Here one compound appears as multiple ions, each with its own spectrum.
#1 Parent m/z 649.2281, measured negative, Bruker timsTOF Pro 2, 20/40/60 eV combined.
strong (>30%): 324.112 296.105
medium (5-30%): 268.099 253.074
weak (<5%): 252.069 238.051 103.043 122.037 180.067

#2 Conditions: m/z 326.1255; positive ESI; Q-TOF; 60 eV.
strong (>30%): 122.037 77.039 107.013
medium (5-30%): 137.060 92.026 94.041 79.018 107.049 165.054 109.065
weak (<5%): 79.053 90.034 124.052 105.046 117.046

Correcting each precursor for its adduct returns 325.1177 from 649.2281 as [2M-H]-; 325.1182 from 326.1255 as [M+H]+.
FORMULA	C16H15N5O3
FRAGMENTS	from the [M+H]+ precursor, 165.054 C9H9O3+, 137.060 C8H9O2+, 109.065 C7H9O+, 107.049 C7H7O+, 77.039 C6H5+
SMILES	N(C(=O)c1cc(OC)cc(OC)c1)c1cccc(-c2nnn[nH]2)c1
